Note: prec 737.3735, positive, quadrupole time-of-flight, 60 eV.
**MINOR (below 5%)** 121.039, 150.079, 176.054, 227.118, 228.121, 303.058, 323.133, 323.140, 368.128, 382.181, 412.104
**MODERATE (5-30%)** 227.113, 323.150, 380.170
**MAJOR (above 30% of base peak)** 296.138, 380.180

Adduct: [2M+Na]+
Neutral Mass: 357.1913
Formula: C17H23N7O2
Fragments: 380.180 C17H23N7NaO2+, 296.138 C15H19N3NaO2+, 176.054 C5H7N5NaO+
Smiles: c1cc(C)ccc1C(=O)N1CCN(C(=O)NC(C)c2nnnn2C)CC1
